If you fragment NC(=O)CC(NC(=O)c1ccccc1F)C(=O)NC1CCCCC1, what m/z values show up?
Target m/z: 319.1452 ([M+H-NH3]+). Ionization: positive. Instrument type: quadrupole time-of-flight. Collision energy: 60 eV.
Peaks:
# m/z (Th)|Abund|Ion
123.0245|1.000|C7H4FO+
98.0241|0.079|C4H4NO2+
95.0295|0.799|C6H4F+
80.0134|0.028|C4H2NO+
75.0235|0.142|C6H3+
74.0153|0.067|C6H2+
70.0294|0.040|C3H4NO+
CCS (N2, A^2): 175.4
